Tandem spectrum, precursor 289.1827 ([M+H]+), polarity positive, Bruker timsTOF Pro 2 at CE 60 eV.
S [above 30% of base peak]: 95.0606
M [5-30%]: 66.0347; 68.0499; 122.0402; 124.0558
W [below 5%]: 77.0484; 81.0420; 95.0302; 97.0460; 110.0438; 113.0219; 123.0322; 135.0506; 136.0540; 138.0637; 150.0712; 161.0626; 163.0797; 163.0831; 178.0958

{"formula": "C16H21FN4", "smiles": "Cc1n[nH]cc1CNC1CCN(c2ccc(F)cc2)CC1"}
